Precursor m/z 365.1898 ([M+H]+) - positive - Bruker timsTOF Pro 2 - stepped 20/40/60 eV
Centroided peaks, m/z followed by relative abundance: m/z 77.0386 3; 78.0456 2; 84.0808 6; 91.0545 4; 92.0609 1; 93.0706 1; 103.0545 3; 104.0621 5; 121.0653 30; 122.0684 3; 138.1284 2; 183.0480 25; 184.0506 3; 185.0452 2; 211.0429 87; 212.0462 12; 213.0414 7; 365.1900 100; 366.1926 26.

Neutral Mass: 364.1821
Precursor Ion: C19H29N2O3S+
Fragments: 211.0429 C10H11O3S+; 183.0480 C9H11O2S+; 121.0653 C8H9O+
Diagnostic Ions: 84.0808 = tetrahydropyridinium (piperidine type); 77.0386 = phenyl
Formula: C19H28N2O3S
Rdbe: 7
Groups: amide; secondary amine; benzene ring; piperidine; pyrrolidine
Smiles: C1NCCC1C1CCCCN1C(=O)c1cc(S(C)(=O)=O)cc(C)c1C
